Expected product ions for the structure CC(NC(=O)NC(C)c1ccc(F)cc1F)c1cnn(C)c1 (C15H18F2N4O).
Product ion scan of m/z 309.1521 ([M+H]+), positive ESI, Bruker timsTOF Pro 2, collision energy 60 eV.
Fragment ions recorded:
109.0762  100%
83.0605  51%
70.0291  32%
101.0386  31%
82.0652  17%
121.0451  13%
68.0495  12%
67.0418  11%
141.0508  9%
80.0495  8%
94.0525  6%
152.0827  6%
Ion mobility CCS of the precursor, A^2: 173.6
